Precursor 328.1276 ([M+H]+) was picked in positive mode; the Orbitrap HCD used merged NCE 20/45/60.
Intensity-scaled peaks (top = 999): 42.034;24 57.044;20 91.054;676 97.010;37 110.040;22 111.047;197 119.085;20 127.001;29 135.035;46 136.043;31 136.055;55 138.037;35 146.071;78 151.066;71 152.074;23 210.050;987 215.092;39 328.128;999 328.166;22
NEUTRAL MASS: 327.1205
FRAGMENTS: 210.050 C9H9FN3S+, 91.054 C7H7+
DIAGNOSTIC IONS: 91.054 = benzyl/tropylium
FORMULA: C18H18FN3S
RDBE: 11
SMILES: Cc1nnc(SCCCc2ccccc2)n1-c1ccc(F)cc1
